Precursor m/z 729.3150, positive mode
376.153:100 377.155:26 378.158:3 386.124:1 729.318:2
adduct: [2M+Na]+
formula: C21H23NO4
fragments: 376.153 C21H23NNaO4+
instrument: Bruker timsTOF Pro 2
collision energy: stepped 20/40/60 eV
ccs: 254.0
